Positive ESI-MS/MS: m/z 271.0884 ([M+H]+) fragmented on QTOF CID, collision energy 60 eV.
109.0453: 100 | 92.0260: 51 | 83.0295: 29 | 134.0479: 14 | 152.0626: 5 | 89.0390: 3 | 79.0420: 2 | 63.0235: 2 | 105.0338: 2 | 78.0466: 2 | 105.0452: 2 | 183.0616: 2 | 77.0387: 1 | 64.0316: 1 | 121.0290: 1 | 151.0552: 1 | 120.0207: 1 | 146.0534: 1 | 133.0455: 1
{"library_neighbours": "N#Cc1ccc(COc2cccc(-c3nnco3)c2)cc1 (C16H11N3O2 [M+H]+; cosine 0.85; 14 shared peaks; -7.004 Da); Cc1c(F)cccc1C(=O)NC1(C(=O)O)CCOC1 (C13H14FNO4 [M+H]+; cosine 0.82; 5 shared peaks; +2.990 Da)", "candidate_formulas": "C17H15ClO (-0.1 ppm), C15H11FN2O2 (+2.5 ppm), C14H16ClFO2 (-4.3 ppm), C9H13F3N2O4 (-6.0 ppm); 29 CHNOPSFCl formulas within 10 ppm", "formula": "C15H11FN2O2", "diagnostic_ions": "109.0453 = fluorobenzyl", "smiles": "Fc1ccc(COc2cccc(-c3nnco3)c2)cc1"}
